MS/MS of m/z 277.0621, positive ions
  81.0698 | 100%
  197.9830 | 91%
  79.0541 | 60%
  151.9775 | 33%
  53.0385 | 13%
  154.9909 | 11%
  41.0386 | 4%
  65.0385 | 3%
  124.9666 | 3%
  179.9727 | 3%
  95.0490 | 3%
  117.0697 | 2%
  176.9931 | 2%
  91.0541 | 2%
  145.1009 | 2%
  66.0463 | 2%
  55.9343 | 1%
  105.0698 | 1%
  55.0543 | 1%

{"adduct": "[M+H-H2O]+", "formula": "C11H13F3N2O2S", "groups": "amide; alcohol; thiazole; trifluoromethyl", "smiles": "O=C(NCC1(O)CCCC1)c1ncsc1C(F)(F)F", "instrument": "Orbitrap ID-X", "collision_energy": "NCE 60%"}
